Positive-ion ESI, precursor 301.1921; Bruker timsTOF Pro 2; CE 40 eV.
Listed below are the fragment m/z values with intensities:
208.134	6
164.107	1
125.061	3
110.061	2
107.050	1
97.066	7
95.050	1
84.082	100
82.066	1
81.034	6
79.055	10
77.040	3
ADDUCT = [M+H]+
FORMULA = C18H24N2O2
GROUPS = amide; aniline nitrogen; benzene ring; piperidine
SMILES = O=C(C1CC2CCC1O2)N1CCCC(Nc2ccccc2)C1
